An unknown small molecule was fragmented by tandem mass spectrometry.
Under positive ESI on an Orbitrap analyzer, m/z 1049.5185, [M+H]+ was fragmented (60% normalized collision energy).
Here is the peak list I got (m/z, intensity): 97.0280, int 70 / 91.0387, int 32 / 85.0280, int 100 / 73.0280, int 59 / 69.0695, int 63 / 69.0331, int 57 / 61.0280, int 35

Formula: C50H80O23
Np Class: Terpenoids; Steroids
Groups: ketone, alcohol, glycoside, steroid-type tetracycle
Smiles: CC1CCC2(OC1)OC1CC3C4CCC5CC(OC6OC(CO)C(OC7OC(CO)C(O)C(OC8OCC(O)C(O)C8O)C7OC7OC(CO)C(O)C(O)C7O)C(O)C6O)CCC5(C)C4CC(=O)C3(C)C1C2C
Name: Terrestrosin D
Main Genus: Tribulus
